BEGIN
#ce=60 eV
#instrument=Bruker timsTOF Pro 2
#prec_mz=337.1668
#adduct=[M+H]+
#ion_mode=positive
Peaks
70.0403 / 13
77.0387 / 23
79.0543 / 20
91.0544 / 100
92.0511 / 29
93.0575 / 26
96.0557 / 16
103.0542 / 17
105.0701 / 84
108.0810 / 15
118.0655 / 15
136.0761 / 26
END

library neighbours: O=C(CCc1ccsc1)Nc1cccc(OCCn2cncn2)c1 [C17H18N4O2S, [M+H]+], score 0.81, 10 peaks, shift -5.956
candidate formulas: C13H26Cl2N6 (-0.2 ppm), C19H20N4O2 (+2.7 ppm), C13H22F2N4O4 (-4.1 ppm), C18H24O6 (+6.6 ppm), C9H24N10S2 (-9.4 ppm); 43 CHNOPSFCl formulas within 10 ppm
formula: C19H20N4O2
diagnostic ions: 91.0544 = benzyl/tropylium; 77.0387 = phenyl
smiles: O(CCn1cncn1)c1cccc(NC(=O)CCc2ccccc2)c1
